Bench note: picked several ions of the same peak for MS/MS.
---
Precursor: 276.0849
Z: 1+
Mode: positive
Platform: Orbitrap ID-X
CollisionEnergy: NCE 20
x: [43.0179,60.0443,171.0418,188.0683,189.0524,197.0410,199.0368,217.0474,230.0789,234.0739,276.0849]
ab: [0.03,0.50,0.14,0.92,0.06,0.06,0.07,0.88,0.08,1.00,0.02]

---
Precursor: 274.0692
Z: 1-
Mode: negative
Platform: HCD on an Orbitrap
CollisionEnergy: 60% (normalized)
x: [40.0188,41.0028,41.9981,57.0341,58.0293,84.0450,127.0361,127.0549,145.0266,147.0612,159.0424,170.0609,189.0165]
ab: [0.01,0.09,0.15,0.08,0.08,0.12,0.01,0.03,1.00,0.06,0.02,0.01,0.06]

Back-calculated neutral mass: 275.0776 from 276.0849 as [M+H]+; 275.0765 from 274.0692 as [M-H]-.
Formula	C12H12F3NO3
Fragments	from the [M+H]+ precursor, 234.0739 C10H11F3NO2+, 217.0474 C10H8F3O2+, 188.0683 C9H9F3N+, 171.0418 C9H6F3+, 60.0443 C2H6NO+
Smiles	CC(=O)NC(C)(C(=O)O)c1cccc(C(F)(F)F)c1
